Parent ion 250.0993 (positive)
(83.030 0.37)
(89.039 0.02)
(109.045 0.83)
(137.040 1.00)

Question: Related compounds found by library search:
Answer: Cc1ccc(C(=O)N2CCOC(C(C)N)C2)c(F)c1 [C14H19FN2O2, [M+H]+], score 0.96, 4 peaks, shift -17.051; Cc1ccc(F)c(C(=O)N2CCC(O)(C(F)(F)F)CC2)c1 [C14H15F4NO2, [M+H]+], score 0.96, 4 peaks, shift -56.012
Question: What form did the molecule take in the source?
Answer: [M+H]+
Question: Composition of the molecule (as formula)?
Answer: C12H12FN3O2
Question: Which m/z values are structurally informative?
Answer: 109.045 = fluorobenzyl
Question: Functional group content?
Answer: amide, benzene ring, aryl fluoride
Question: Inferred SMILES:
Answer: Cc1nc(CNC(=O)c2cc(F)ccc2C)no1
Question: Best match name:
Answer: 5-fluoro-2-methyl-N-[(5-methyl-1,2,4-oxadiazol-3-yl)methyl]benzamide
Question: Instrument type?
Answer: Bruker timsTOF Pro 2
Question: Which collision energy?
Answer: stepped 20/40/60 eV
Question: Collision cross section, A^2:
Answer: 222.1
